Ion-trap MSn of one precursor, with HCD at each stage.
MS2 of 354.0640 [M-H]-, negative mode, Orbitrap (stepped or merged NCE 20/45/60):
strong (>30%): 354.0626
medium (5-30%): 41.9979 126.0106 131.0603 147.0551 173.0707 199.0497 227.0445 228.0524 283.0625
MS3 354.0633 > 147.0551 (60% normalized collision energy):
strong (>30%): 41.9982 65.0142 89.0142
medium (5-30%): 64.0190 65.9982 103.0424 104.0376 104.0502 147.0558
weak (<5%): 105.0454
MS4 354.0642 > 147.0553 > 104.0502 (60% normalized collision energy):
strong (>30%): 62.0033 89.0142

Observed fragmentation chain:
C18H13ClN3O3- -(C10H6ClNO2)-> C8H7N2O- -(CHNO)-> C7H6N-
1. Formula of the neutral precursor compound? C18H14ClN3O3
2. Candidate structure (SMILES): Cc1cc(C)c2c3c(oc2n1)C(=O)N(c1cccc(Cl)c1)CC(=O)N3
